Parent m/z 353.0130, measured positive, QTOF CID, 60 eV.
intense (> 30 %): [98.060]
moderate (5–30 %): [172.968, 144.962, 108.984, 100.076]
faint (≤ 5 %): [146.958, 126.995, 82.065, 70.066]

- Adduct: [M+H]+
- Empirical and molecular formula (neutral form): C12H14Cl2N2O4S
- Predicted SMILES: CC1OCCN(S(=O)(=O)c2cccc(Cl)c2Cl)C1C(N)=O
- Give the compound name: (2R,3S)-4-(2,3-dichlorobenzenesulfonyl)-2-methylmorpholine-3-carboxamide
